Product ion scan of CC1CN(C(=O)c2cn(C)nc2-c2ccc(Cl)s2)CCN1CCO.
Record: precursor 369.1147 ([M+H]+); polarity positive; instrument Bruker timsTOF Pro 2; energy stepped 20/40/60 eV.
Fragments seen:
127.124, 3.1%; 155.968, 4.1%; 183.962, 3.4%; 189.013, 9.8%
190.020, 5.9%; 196.994, 5.5%; 224.989, 100.0%; 369.115, 34.2%
